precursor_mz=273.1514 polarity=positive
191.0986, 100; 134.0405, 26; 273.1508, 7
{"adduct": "[M+H]+", "candidate_formulas": "C15H17FN4 (+1.5 ppm), C14H24O3S (-1.8 ppm), C14H21FO4 (+6.4 ppm), C11H23ClF2N2O (-9.5 ppm); 13 CHNOPSFCl formulas within 10 ppm", "formula": "C15H17FN4", "smiles": "Cc1cnn(CC(C)NCc2cc(C#N)ccc2F)c1", "name": "4-fluoro-3-({[1-(4-methyl-1H-pyrazol-1-yl)propan-2-yl]amino}methyl)benzonitrile", "instrument": "Bruker timsTOF Pro 2", "collision_energy": "20 eV", "ccs": "165.8"}
